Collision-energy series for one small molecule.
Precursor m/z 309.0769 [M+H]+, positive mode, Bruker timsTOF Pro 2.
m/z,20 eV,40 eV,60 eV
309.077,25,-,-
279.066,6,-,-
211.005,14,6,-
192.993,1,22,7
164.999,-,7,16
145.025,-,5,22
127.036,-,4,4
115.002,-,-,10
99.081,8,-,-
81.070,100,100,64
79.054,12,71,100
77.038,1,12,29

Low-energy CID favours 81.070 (C6H9+), whereas high-energy CID favours 79.054 (C6H7+).
1. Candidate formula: C13H15F3O3S
2. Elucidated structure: O=S(=O)(CC1CCCCO1)c1cccc(C(F)(F)F)c1
